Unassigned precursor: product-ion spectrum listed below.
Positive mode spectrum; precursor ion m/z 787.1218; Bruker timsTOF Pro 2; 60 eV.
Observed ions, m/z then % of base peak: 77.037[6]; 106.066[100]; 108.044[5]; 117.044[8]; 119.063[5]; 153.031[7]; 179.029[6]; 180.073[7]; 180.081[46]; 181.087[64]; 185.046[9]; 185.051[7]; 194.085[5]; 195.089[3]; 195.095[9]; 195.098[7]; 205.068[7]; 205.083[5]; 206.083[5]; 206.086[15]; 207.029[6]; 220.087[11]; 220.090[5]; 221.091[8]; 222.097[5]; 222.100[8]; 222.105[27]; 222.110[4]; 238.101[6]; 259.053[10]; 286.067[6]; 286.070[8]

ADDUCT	[2M+H]+
FRAGMENTS	106.066 C7H8N+, 77.037 C6H5+
FORMULA	C15H15N5O4S2
RDBE	11
GROUPS	sulfone; aniline nitrogen; sulfonamide; benzene ring
SMILES	S(C)(=O)(=O)Cc1ccccc1NS(=O)(=O)c1cccc(-n2cnnn2)c1
